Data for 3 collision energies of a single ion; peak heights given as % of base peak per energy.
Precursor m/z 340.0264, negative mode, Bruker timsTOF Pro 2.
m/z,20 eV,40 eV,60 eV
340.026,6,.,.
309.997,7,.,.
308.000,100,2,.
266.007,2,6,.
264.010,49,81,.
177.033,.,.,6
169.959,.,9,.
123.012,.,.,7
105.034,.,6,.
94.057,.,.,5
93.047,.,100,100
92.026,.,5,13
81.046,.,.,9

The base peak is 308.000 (C13H8Cl2N3O2-) when the collision energy is low and 93.047 (C5H5N2-) when it is high.
1. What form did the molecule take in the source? [M-H]-
2. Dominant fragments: 308.000 C13H8Cl2N3O2-; 264.010 C12H8Cl2N3-; 93.047 C5H5N2-; 92.026 C4H2N3-
3. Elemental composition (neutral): C14H13Cl2N3O3
4. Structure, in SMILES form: COC(=O)C(NC(=O)c1ccnn1C)c1ccc(Cl)cc1Cl
